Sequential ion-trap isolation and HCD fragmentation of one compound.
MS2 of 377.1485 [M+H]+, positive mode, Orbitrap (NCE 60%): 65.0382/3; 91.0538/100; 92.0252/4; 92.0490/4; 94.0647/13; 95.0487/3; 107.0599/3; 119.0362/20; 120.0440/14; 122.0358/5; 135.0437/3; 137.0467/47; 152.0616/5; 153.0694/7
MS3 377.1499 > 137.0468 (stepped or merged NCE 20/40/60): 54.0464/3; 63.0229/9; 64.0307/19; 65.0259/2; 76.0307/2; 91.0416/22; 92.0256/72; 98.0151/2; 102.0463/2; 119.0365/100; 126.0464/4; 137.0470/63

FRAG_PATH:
C22H21N2O4+ -(C15H14NO2)-> C7H7NO2+
Assigned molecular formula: C22H20N2O4. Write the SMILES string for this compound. COc1cc(C=NNc2ccccc2C(=O)O)ccc1OCc1ccccc1.
